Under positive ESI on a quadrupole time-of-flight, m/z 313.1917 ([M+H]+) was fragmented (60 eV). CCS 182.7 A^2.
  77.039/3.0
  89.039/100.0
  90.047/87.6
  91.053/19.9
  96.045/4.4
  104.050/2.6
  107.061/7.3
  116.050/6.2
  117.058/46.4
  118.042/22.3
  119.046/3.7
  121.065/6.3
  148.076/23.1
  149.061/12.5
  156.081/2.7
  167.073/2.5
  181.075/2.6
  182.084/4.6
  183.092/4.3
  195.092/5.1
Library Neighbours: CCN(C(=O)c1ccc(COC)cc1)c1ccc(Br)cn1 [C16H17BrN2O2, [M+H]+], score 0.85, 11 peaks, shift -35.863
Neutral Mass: 312.1838
Formula: C19H24N2O2
Fragments: 117.058 C8H7N+, 90.047 C7H6+, 89.039 C7H5+
Smiles: COCc1ccc(C(=O)N(CC(C)(C)C)c2cccnc2)cc1
